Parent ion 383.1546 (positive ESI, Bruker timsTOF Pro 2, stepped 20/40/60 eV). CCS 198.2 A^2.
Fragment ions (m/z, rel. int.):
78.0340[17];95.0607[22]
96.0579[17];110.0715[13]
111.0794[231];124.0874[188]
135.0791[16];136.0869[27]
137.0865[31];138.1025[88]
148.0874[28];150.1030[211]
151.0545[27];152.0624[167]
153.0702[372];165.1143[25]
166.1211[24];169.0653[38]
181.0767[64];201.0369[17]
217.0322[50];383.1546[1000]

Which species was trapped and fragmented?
[M+H]+
Neutral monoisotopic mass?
382.1463
What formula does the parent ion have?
C20H23N4O2S+
MS2 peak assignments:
153.0702 C12H9+; 150.1030 C8H12N3+; 124.0874 C6H10N3+
How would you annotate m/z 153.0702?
C12H9+
Lost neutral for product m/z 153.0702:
C8H14N4O2S
Q: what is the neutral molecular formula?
C20H22N4O2S
Calc. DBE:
12
Functional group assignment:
sulfonamide, benzene ring
Elucidated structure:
c1ccc(-c2ccc(S(=O)(=O)NC3CCc4nc(CC)nn4C3)cc2)cc1
